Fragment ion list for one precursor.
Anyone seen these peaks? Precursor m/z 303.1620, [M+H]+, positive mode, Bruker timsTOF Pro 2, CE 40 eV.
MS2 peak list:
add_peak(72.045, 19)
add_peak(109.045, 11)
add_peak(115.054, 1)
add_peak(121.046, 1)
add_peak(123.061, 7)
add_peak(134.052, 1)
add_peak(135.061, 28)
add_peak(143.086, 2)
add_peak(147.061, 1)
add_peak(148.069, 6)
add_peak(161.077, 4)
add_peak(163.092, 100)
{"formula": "C16H19FN4O", "smiles": "CC1CCc2c(F)cccc2C1NC(=O)CCn1cncn1"}
